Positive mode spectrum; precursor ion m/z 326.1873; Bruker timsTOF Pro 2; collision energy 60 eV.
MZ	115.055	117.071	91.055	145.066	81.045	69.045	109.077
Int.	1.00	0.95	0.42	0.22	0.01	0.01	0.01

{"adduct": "[M+H]+", "formula": "C19H23N3O2", "smiles": "CCn1cc(C2OCCC2NC(=O)c2cccc3c2CCC3)cn1"}
